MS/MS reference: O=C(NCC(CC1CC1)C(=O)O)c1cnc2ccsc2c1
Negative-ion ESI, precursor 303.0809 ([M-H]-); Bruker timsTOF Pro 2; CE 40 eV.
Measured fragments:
strong (>30%): 177.0130 [C8H5N2OS-] 134.0062 [C7H4NS-]
medium (5-30%): 113.0612 [C6H9O2-]
weak (<5%): 230.0652 [C13H12NOS-] 259.0919 [C14H15N2OS-]
